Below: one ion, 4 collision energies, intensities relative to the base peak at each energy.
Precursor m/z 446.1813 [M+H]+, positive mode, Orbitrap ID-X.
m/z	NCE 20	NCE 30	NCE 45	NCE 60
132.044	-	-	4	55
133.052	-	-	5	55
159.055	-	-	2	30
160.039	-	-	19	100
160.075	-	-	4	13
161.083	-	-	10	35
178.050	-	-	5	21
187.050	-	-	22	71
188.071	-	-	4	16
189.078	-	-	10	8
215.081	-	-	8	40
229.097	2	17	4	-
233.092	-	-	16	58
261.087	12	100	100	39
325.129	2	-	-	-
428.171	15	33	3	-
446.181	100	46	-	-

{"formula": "C24H23N5O4", "smiles": "N(C(=O)c1nn(-c2ccc(OCC)cc2)ccc1=O)c1c(C)n(C)n(-c2ccccc2)c1=O"}
